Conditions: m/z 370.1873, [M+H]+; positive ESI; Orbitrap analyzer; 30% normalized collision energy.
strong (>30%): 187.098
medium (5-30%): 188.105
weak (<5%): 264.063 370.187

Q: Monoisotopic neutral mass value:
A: 369.1801
Q: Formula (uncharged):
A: C19H23N5O3
Q: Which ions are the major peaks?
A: 188.105 C10H12N4+; 187.098 C10H11N4+
Q: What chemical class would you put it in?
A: Organoheterocyclic compounds > Diazanaphthalenes > Benzodiazines
Q: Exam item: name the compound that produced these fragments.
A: trimetrexate
Q: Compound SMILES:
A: COc1cc(NCc2ccc3nc(N)nc(N)c3c2C)cc(OC)c1OC
